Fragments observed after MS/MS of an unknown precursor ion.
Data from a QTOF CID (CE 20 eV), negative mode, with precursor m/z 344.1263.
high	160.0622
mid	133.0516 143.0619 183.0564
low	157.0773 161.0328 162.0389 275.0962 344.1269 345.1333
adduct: [M-H]-
neutral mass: 345.1338
precursor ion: C18H14N7O-
formula: C18H15N7O
rdbe: 15
groups: urea, benzene ring, pyridine
smiles: O=C(NCc1ccnc2ccccc12)Nc1cccnc1-n1cncn1
name: 3-[(quinolin-4-yl)methyl]-1-[2-(1H-1,2,4-triazol-1-yl)pyridin-3-yl]urea
